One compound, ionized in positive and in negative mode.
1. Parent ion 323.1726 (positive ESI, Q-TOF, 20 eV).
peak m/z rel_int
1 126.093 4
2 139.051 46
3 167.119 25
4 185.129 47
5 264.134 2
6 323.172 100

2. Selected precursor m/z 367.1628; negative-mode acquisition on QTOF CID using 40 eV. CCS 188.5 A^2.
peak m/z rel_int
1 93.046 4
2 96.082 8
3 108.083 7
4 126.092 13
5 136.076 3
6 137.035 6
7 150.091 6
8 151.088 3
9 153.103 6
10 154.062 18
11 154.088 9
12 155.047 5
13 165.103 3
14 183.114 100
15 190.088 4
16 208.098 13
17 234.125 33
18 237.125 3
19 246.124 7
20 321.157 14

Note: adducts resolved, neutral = 322.1653 from 323.1726 as [M+H]+, 322.1646 from 367.1628 as [M+HCOO]-.
Question: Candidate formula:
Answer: C15H22N4O4
Question: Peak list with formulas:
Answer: from the [M+HCOO]- precursor, 321.157 C15H21N4O4-; 234.125 C12H16N3O2-; 208.098 C11H14NO3-; 183.114 C9H15N2O2-; 154.062 C6H8N3O2-
Question: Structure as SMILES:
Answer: CNC(=O)C12CCOCC1CN(C(=O)CCc1nc(C)no1)C2
